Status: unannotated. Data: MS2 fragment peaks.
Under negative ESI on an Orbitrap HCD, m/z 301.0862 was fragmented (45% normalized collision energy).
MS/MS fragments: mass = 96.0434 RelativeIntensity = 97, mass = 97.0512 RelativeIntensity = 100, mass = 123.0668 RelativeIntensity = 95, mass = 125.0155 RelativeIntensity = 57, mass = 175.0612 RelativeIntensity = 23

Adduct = [M-H]-
Formula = C15H15ClN4O
Groups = benzene ring, furan, aryl chloride
Smiles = Clc1cccc(-c2ccc(CNc3n[nH]c(C)n3)o2)c1C
